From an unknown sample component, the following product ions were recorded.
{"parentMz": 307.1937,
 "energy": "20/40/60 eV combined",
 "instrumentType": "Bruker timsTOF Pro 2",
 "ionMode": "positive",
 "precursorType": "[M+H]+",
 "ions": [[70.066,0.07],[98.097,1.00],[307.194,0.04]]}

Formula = C16H23FN4O
Smiles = CN(C)C1(C(=O)N2CCN(c3cccc(F)n3)CC2)CCC1
Name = 1-[4-(6-fluoropyridin-2-yl)piperazine-1-carbonyl]-N,N-dimethylcyclobutan-1-amine
